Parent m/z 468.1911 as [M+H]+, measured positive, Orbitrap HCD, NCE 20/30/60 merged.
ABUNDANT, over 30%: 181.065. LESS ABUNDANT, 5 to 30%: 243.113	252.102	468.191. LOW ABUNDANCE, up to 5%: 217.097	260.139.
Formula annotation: C28H25N3O4. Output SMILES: CCOc1ccc(-c2ccc(=O)n(CCNC(=O)C3c4ccccc4Oc4ccccc43)n2)cc1.
